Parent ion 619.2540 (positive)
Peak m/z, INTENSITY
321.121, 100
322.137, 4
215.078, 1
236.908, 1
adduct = [2M+Na]+
formula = C17H18N2O3
precursor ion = C34H36N4NaO6+
instrument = Bruker timsTOF Pro 2
collision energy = 60 eV
ccs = 239.7
